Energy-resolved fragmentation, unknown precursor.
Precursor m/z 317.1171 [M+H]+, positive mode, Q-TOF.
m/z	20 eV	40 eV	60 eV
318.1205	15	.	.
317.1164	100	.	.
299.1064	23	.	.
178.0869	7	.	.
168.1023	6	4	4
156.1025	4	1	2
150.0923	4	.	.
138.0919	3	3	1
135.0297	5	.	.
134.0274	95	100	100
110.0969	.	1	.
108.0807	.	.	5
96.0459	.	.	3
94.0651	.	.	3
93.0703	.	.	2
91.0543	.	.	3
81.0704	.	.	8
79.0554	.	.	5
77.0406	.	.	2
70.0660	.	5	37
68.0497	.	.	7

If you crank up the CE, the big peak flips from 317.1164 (C13H21N2O5S+) to 134.0274 (C4H8NO2S+).
1. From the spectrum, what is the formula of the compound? C13H20N2O5S
2. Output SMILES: O=C(O)C1CN(C(=O)CN2CCCS2(=O)=O)CC1C1CC1
